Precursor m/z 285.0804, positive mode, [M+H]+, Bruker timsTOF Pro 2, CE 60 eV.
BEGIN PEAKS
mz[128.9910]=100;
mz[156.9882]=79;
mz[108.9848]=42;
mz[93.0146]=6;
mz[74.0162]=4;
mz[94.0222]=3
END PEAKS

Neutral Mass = 284.0728
Candidate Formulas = C13H14ClFN2O2 (+1.2 ppm), C9H7F3N8 (-5.1 ppm), C8H14F2N4O3S (-8.3 ppm); 38 CHNOPSFCl formulas within 10 ppm
Formula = C13H14ClFN2O2
Fragments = 128.9910 C6H3ClF+; 93.0146 C6H2F+
Name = (3S,4S)-1-(4-chloro-2-fluorobenzoyl)-4-methylpyrrolidine-3-carboxamide
Smiles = CC1CN(C(=O)c2ccc(Cl)cc2F)CC1C(N)=O
